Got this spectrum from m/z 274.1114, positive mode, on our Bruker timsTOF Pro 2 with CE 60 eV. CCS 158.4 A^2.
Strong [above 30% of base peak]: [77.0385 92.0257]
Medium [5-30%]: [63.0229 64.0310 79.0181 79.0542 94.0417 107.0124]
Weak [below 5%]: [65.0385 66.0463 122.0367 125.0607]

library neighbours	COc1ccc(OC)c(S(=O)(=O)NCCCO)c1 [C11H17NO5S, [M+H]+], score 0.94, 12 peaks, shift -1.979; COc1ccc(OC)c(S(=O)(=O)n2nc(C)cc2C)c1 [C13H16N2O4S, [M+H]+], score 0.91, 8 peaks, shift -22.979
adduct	[M+H]+
formula	C12H19NO4S
smiles	COc1ccc(OC)c(S(=O)(=O)NCC(C)C)c1
